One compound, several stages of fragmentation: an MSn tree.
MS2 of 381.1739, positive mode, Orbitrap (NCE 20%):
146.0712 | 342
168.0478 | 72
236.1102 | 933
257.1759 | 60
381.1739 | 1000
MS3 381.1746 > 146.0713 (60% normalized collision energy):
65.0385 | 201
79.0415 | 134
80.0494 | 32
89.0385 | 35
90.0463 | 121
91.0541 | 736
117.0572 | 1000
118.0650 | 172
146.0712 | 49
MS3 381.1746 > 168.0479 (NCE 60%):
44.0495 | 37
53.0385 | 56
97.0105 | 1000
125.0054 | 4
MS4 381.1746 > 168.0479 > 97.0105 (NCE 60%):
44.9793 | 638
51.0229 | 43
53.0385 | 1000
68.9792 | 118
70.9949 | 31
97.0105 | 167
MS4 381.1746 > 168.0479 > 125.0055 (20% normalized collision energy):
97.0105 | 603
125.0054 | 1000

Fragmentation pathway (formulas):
C21H25N4OS+ -(C13H17NOS)-> C8H8N3+
C21H25N4OS+ -(C13H15N3)-> C8H10NOS+ -(C3H5NO)-> C5H5S+
C21H25N4OS+ -(C13H15N3)-> C8H10NOS+ -(C2H5N)-> C6H5OS+
adduct: [M+H]+
formula: C21H24N4OS
smiles: O=C(Cc1cccs1)N(CCn1ccc(-c2ccncc2)n1)C1CCCC1
